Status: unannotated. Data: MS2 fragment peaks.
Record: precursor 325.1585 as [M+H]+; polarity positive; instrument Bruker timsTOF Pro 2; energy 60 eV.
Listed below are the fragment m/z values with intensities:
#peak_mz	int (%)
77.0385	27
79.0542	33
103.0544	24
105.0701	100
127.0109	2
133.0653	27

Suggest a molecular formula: C16H24N2O3S. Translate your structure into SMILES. Cc1ccc(C(=O)N2CCCCC2CNS(C)(=O)=O)c(C)c1.
